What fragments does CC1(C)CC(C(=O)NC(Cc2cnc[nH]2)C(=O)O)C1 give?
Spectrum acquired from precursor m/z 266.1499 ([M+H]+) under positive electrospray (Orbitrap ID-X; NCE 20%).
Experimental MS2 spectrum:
moz:55.0543, i:4 / moz:83.0855, i:9 / moz:110.0713, i:64 /
moz:111.0805, i:2 / moz:156.0768, i:100 / moz:220.1448, i:28 /
moz:248.1397, i:11 / moz:266.1502, i:59
